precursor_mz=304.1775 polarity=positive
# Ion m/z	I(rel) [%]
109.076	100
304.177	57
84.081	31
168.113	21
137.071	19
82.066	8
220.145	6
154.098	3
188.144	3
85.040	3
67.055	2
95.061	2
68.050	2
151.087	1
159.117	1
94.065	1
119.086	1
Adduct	[M+H]+
Formula	C15H21N5O2
Smiles	Cc1c(CC(=O)NC2CCCC2Oc2cn[nH]c2)cnn1C
Instrument	Bruker timsTOF Pro 2
Collision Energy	20/40/60 eV combined
Ccs	170.6
